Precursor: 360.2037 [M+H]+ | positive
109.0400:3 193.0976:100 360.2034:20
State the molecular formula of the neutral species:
C18H25N5O3
Mass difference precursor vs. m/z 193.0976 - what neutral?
C8H13N3O
Which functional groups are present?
amide; pyrazole
Give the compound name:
5-methyl-1-(oxan-4-yl)-N-[(1S,2R)-2-(1H-pyrazol-4-yloxy)cyclopentyl]-1H-pyrazole-4-carboxamide
Candidate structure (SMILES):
Cc1c(C(=O)NC2CCCC2Oc2cn[nH]c2)cnn1C1CCOCC1
Instrument:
Bruker timsTOF Pro 2
Which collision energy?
20 eV
Collision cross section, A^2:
190.2
